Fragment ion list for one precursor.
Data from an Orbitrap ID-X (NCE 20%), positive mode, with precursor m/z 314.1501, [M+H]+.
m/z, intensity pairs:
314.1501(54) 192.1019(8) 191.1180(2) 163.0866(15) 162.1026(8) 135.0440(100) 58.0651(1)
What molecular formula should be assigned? C17H19N3O3
Structure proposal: O=C(NCCCNC(=O)c1cccc(OC)c1)c1ccncc1
